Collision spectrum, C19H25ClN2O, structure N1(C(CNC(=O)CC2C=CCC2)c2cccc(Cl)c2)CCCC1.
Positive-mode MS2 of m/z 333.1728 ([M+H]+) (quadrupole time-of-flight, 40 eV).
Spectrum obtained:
- Abundant, over 30%: 154.043 [C8H9ClN+]
- Less abundant, 5 to 30%: 67.054 [C5H7+], 72.081 [C4H10N+], 79.054 [C6H7+], 81.070 [C6H9+], 118.065 [C8H8N+], 119.074 [C8H9N+]
- Low abundance, up to 5%: 83.086 [C6H11+], 109.065 [C7H9O+], 117.058 [C8H7N+], 152.027 [C8H7ClN+], 220.089 [C13H15ClN+], 262.101 [C15H17ClNO+]
Collision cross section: 181.9
